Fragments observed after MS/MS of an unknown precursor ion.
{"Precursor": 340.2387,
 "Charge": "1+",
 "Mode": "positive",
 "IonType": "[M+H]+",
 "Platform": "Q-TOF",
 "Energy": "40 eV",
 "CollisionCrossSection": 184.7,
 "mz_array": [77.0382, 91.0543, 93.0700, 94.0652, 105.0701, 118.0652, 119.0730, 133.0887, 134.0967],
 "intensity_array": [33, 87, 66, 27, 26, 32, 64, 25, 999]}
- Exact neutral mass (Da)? 339.2311
- Precursor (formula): C21H30N3O+
- Assign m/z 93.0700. C7H9+
- The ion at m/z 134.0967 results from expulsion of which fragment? C12H18N2O
- Are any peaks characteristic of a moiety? 91.0543 = benzyl/tropylium, 77.0382 = phenyl
- Identify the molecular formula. C21H29N3O
- Functional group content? amide; tertiary amine; aniline nitrogen; benzene ring
- Annotation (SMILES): CCc1cccc(C)c1NC(=O)CN(C)Cc1cccc(N(C)C)c1
